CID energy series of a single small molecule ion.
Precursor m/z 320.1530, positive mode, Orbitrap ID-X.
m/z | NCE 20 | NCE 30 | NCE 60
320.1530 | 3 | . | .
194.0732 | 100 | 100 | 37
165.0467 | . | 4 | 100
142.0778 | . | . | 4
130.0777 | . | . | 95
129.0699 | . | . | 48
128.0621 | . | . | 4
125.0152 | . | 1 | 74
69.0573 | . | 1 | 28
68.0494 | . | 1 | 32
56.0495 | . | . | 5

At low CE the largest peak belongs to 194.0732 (C11H13ClN+); by high CE, 165.0467 (C10H10Cl+) is largest.
Which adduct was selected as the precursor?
[M+H]+
For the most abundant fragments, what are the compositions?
194.0732 C11H13ClN+, 165.0467 C10H10Cl+, 130.0777 C10H10+, 129.0699 C10H9+, 125.0152 C7H6Cl+, 69.0573 C4H7N+, 68.0494 C4H6N+
Chemical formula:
C17H22ClN3O
Q: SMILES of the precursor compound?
C1(c2ccccc2Cl)CCCN1Cc1nnc(C(C)(C)C)o1
